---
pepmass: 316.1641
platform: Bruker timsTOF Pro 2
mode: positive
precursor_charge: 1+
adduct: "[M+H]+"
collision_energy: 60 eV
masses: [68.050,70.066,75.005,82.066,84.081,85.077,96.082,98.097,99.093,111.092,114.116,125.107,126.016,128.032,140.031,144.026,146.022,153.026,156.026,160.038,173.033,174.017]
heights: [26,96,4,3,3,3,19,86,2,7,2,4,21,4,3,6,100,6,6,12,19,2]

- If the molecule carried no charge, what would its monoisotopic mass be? 315.1558
- Candidate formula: C15H20F3N3O
- Total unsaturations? 6
- Structure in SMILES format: C1(N(CC)C(=O)c2cccc(C(F)(F)F)n2)CCN(CC)C1
- Compound: N-ethyl-N-(1-ethylpyrrolidin-3-yl)-6-(trifluoromethyl)pyridine-2-carboxamide
